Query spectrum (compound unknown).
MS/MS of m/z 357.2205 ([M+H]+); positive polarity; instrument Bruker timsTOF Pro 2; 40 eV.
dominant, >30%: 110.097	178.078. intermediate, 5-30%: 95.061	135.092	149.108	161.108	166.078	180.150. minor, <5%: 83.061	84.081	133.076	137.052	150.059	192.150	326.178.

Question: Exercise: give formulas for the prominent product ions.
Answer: 178.078 C9H9FN3+; 161.108 C10H13N2+; 149.108 C9H13N2+; 135.092 C8H11N2+; 110.097 C7H12N+
Question: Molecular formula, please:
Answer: C19H25FN6
Question: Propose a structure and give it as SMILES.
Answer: CN1CCCC(CNc2nc3c(F)cccc3n2C)C1c1ccnn1C
